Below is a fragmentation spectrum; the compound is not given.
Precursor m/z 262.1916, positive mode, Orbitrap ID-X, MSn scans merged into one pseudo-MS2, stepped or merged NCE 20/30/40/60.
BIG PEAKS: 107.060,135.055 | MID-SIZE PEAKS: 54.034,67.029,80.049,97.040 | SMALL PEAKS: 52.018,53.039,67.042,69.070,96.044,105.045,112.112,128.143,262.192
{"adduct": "[M+H]+", "formula": "C15H23N3O", "smiles": "CC(C)CC1CCCN1C(=O)CCc1ncccn1"}
